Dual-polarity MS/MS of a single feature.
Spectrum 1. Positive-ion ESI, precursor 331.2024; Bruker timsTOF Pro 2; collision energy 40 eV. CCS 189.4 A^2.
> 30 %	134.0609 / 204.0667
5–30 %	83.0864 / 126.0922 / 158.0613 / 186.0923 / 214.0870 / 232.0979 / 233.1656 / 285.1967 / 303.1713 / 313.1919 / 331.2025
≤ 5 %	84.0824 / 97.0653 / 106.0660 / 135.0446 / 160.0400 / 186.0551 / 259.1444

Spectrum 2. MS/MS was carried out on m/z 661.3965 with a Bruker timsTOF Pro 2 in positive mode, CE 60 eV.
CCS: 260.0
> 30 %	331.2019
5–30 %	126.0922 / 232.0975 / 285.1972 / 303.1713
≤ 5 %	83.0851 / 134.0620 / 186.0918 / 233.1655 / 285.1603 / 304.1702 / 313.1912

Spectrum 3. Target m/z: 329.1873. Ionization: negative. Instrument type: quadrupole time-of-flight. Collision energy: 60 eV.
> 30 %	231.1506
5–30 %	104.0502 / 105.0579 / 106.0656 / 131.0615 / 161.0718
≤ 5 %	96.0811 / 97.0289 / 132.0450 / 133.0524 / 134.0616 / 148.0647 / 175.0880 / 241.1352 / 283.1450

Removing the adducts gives 330.1951 from 331.2024 as [M+H]+; 330.1946 from 661.3965 as [2M+H]+; 330.1946 from 329.1873 as [M-H]-.
1. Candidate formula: C19H26N2O3
2. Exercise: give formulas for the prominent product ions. from the [M+H]+ precursor, 303.1713 C17H23N2O3+; 232.0979 C13H14NO3+; 204.0667 C11H10NO3+; 186.0923 C12H12NO+; 134.0609 C8H8NO+
3. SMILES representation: Cc1cc(C(=O)N2CCC(C)CC2)ccc1NC(=O)C1(O)CCC1
4. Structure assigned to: 1-hydroxy-N-[2-methyl-4-(4-methylpiperidine-1-carbonyl)phenyl]cyclobutane-1-carboxamide
